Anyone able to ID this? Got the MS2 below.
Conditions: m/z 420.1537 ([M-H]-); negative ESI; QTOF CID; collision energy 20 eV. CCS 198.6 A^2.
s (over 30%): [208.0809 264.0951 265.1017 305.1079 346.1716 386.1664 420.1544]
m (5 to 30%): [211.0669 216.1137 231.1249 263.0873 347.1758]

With [M-H]- as the ion type, we get M = 420.1537 + 1.0073 = 421.1610.
My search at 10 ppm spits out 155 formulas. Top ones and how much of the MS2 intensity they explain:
C20H33Cl2NO2S +0.2 ppm, 100%
C17H21F2N9S +0.3 ppm, 97%
C10H29FN9O2PS2 +0.6 ppm, 100%
C19H27N5O2S2 +0.9 ppm, 100%
C18H29ClFN3O3S +1.8 ppm, 100%
Equal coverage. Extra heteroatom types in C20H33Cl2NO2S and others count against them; C19H27N5O2S2 stands (+0.9 ppm, RDBE 9).
Subformula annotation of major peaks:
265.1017 C13H17N2O2S-, loss of C6H9N3S
263.0873 C13H15N2O2S-, loss of C6H11N3S
Explained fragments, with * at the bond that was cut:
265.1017 *SCC(=O)NCC(=O)Nc1c(C)cc(C)cc1C
263.0873 *SCC(=O)NCC(=O)Nc1c(C)cc(C)cc1C
Identification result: 2-{[5-(tert-butylamino)-1,3,4-thiadiazol-2-yl]sulfanyl}-N-{[(2,4,6-trimethylphenyl)carbamoyl]methyl}acetamide (C19H27N5O2S2) with SMILES Cc1cc(C)c(NC(=O)CNC(=O)CSc2nnc(NC(C)(C)C)s2)c(C)c1.
